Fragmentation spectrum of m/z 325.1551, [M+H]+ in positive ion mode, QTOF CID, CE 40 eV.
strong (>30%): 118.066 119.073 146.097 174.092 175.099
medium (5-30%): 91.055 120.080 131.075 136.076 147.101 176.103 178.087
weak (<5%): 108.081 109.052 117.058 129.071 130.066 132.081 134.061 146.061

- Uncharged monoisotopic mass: 324.1474
- Proposed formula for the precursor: C19H21N2O3+
- MS2 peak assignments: 178.087 C10H12NO2+, 175.099 C11H13NO+, 174.092 C11H12NO+, 146.097 C10H12N+, 136.076 C8H10NO+, 119.073 C8H9N+, 118.066 C8H8N+, 91.055 C7H7+
- Determine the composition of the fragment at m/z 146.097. C10H12N+
- The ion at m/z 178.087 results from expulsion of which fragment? C9H9NO
- Which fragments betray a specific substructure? 91.055 = benzyl/tropylium
- Proposed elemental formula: C19H20N2O3
- IHD? 11
- Which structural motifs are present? amide, benzene ring
- Structural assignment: CC(=O)Nc1ccc(OC(C)C(=O)N2CCc3ccccc32)cc1
- So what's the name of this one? N-(4-{[1-(2,3-dihydro-1H-indol-1-yl)-1-oxopropan-2-yl]oxy}phenyl)acetamide
